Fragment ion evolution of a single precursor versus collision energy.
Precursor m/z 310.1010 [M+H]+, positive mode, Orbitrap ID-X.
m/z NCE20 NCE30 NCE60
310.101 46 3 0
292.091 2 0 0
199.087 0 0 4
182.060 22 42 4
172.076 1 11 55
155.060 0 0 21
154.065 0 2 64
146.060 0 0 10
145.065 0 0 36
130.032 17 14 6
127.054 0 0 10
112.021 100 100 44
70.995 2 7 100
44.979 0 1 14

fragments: 182.060 C12H8NO+, 154.065 C11H8N+, 112.021 C5H6NS+
formula: C17H15N3OS
smiles: Cc1nc(CNC(=O)c2cncc(-c3ccccc3)c2)cs1
